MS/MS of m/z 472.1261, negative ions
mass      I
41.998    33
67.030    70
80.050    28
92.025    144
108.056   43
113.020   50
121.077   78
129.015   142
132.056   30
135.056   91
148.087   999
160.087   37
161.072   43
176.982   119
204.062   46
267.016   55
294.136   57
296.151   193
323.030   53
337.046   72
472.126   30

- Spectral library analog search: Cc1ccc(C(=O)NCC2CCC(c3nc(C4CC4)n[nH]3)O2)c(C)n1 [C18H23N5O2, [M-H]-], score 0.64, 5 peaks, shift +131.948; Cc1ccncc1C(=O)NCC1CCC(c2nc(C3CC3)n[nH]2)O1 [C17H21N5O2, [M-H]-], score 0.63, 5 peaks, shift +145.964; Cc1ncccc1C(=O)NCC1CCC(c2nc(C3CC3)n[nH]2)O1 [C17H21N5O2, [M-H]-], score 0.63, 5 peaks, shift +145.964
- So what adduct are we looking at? [M-H]-
- Neutral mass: 473.1333
- Possible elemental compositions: C22H21F2N5O3S (+0.1 ppm), C15H31Cl2F2N3O5S (+0.9 ppm), C13H24FN7O9S (-1.4 ppm), C13H30ClFN3O10P (-1.6 ppm), C20H28Cl2F3NO4 (-2.9 ppm); 161 CHNOPSFCl formulas within 5 ppm
- Write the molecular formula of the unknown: C22H21F2N5O3S
- Main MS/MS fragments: 337.046 C15H11F2N2O3S-; 323.030 C14H9F2N2O3S-; 296.151 C16H18N5O-; 294.136 C16H16N5O-; 148.087 C8H10N3-; 135.056 C7H7N2O-; 121.077 C7H9N2-; 92.025 C4H2N3-
- Which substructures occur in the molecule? amide, aniline nitrogen, sulfonamide, benzene ring, piperidine, pyrimidine, aryl fluoride
- Candidate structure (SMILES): N1(C(=O)c2cccc(NS(=O)(=O)c3ccc(F)c(F)c3)c2)CCCC(c2ccnc(N)n2)C1
- MS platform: Orbitrap ID-X
- Collision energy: 60% (normalized)
